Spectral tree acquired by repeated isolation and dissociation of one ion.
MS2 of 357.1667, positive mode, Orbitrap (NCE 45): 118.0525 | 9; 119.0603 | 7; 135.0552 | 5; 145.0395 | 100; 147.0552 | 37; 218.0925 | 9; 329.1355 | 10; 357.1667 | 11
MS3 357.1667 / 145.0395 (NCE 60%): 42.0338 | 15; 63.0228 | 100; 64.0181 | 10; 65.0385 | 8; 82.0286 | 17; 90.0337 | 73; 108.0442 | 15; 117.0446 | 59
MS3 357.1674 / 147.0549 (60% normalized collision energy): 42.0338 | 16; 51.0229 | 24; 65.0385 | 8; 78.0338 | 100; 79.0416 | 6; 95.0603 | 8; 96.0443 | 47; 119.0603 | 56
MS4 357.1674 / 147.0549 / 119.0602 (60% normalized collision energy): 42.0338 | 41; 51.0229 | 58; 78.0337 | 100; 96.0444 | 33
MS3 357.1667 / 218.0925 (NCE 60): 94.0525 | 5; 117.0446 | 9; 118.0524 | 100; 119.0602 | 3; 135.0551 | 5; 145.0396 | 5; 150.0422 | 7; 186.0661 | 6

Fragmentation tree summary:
C17H21N6O3+, minus C9H16N4O2 gives C8H5N2O+
C17H21N6O3+, minus C9H14N4O2 gives C8H7N2O+, minus CO gives C7H7N2+
C17H21N6O3+, minus C6H9N3O gives C11H12N3O2+
Question: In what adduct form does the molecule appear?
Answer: [M+H]+
Question: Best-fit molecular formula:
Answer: C17H20N6O3
Question: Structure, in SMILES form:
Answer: [nH]1nc(C2CC(OC)CN2C(=O)c2ccc3nccn3c2)n(CC)c1=O
